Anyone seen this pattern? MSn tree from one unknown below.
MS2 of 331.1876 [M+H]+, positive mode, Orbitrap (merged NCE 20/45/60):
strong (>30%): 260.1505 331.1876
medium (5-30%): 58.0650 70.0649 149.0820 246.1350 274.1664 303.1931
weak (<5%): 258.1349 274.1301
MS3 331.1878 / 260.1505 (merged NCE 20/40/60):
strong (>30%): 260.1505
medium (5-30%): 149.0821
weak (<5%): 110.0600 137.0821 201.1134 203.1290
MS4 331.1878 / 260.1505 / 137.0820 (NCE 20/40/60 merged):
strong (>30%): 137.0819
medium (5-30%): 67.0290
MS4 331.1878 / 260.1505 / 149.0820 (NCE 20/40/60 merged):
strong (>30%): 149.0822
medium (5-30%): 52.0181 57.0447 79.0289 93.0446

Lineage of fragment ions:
C16H23N6O2+, minus C3H5NO gives C13H18N5O+, minus C7H9NO gives C6H9N4+
C16H23N6O2+, minus C3H5NO gives C13H18N5O+, minus C6H9NO gives C7H9N4+
Based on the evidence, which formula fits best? C16H22N6O2. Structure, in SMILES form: CN1CCN(c2cc(N3CCC4(CNC(=O)C4)C3)ncn2)CC1=O.
